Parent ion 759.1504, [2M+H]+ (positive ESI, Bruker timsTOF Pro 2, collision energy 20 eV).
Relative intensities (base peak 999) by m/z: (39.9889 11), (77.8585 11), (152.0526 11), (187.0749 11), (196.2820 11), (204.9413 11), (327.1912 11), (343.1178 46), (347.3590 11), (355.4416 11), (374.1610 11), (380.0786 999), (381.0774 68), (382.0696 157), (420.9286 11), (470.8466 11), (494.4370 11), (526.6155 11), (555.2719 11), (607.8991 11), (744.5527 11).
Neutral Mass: 379.0712
Formula: C18H18FNO3S2
Smiles: CS(=O)(=O)c1ccc(C(=O)N2CC3(CCCC3)c3cccc(F)c32)s1
